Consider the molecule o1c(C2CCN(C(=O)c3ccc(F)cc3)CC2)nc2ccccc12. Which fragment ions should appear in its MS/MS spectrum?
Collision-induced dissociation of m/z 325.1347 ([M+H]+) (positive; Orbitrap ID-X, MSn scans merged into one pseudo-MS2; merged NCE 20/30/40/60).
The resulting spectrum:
S above 30% of base peak: 123.024, 75.023, 123.035, 325.135, 113.040
M 5-30%: 74.015, 95.029
W below 5%: 65.038
